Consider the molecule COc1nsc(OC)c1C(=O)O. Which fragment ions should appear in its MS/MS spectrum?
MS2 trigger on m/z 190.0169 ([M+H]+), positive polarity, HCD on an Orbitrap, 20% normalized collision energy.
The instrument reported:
156.983 4
157.991 7
172.006 100
176.001 34
190.017 55
